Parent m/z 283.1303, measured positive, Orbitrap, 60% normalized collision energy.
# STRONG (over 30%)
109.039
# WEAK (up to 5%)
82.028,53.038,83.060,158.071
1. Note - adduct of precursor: [M+H]+
2. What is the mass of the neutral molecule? 282.1229
3. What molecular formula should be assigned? C14H14N6O
4. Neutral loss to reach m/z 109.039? C9H10N4
5. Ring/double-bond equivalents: 11
6. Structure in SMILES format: Cn1cc(C(=O)Nc2cccc(-c3n[nH]c(C)n3)c2)cn1
